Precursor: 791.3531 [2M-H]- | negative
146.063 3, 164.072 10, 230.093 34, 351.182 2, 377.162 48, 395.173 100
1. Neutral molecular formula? C21H24N4O4
2. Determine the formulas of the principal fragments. 395.173 C21H23N4O4-, 377.162 C21H21N4O3-, 230.093 C12H12N3O2-
3. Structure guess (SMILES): Cc1nc2c(c(C)c1CCC(=O)Nc1cccc(CCC(=O)O)c1)c(=O)[nH]n2C
4. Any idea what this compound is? 3-[3-(3-{1,4,6-trimethyl-3-oxo-1H,2H,3H-pyrazolo[3,4-b]pyridin-5-yl}propanamido)phenyl]propanoic acid
5. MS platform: Bruker timsTOF Pro 2
6. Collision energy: 60 eV
7. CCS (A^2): 258.6
